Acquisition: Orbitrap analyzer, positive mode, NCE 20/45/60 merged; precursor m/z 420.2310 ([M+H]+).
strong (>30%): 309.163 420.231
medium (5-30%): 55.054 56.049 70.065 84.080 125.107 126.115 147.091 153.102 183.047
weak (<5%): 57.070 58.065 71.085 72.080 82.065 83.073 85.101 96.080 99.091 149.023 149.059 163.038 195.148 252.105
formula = C22H33N3O3S
smiles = CCCc1ccc(S(=O)(=O)N2CCCN(C3CCN(CC4CC4)C3=O)CC2)cc1
name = 1-(CYCLOPROPYLMETHYL)-3-[4-(4-PROPYLBENZENESULFONYL)-1,4-DIAZEPAN-1-YL]PYRROLIDIN-2-ONE
